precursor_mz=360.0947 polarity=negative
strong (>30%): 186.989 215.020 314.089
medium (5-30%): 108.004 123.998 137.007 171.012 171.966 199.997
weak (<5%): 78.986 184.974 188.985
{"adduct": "[M+HCOO]-", "formula": "C14H21NO3S2", "fragments": "314.089 C14H20NO3S2-, 215.020 C9H11O2S2-, 186.989 C7H7O2S2-", "neutral_losses": "CH2O2 (formic acid from the adduct) to 314.089", "rdbe": "5", "smiles": "CC(Sc1ccc(S(C)(=O)=O)cc1)C(=O)NC(C)(C)C", "instrument": "Bruker timsTOF Pro 2", "collision_energy": "stepped 20/40/60 eV", "ccs": "179.0"}
